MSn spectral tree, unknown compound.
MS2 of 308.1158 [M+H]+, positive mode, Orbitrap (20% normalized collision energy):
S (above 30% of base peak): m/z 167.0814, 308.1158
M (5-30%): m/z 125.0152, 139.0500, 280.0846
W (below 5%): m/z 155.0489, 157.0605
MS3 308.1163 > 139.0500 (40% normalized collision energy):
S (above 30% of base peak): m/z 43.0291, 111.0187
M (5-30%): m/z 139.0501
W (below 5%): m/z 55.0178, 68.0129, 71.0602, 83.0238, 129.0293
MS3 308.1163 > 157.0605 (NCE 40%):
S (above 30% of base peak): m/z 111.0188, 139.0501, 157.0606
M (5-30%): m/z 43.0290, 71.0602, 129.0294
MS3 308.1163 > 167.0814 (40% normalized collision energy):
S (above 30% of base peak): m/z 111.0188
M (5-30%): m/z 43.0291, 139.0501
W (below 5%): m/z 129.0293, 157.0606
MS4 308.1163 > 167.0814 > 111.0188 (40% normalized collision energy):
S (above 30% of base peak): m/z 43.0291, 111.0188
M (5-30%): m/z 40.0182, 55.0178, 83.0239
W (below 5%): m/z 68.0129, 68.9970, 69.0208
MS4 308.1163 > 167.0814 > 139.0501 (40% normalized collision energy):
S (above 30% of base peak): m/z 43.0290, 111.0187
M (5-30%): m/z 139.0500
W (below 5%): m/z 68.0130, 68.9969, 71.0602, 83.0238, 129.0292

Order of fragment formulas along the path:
C15H19ClN3O2+ -(C9H12ClN)-> C6H7N2O2+
C15H19ClN3O2+ -(C7H8ClN)-> C8H11N2O2+ -(C4H8)-> C4H3N2O2+
C15H19ClN3O2+ -(C7H8ClN)-> C8H11N2O2+ -(C2H4)-> C6H7N2O2+
{"formula": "C15H18ClN3O2", "smiles": "CCOc1nn(CC)cc1C(=O)NCc1ccc(Cl)cc1"}
